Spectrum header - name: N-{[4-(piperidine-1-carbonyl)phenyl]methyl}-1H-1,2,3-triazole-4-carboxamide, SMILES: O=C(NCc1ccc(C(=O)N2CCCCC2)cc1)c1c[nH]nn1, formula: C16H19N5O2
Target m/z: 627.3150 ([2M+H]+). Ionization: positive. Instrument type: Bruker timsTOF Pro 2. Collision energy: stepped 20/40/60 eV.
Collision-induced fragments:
m_z = 314.162 height = 100
m_z = 286.154 height = 4
m_z = 257.127 height = 7
m_z = 229.133 height = 3
m_z = 204.137 height = 2
m_z = 202.123 height = 26
m_z = 201.065 height = 3
m_z = 174.128 height = 3
m_z = 91.054 height = 2
Collision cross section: 254.0
